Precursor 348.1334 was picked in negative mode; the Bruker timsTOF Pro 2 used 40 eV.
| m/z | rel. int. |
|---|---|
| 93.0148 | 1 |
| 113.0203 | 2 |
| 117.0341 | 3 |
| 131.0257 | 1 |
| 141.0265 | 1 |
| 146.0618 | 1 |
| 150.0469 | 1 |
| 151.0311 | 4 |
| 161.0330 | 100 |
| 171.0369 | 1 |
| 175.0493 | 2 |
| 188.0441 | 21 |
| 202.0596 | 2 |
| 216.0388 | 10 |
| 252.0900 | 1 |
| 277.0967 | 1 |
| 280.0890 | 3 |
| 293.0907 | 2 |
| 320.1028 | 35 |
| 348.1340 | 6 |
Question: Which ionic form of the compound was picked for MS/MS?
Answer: [M-H]-
Question: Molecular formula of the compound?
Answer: C18H18F3N3O
Question: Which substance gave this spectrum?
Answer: 5-(1-phenylcyclobutanecarbonyl)-3-(trifluoromethyl)-1H,4H,5H,6H,7H-pyrazolo[4,3-c]pyridine
Question: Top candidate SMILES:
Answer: O=C(N1CCc2[nH]nc(C(F)(F)F)c2C1)C1(c2ccccc2)CCC1
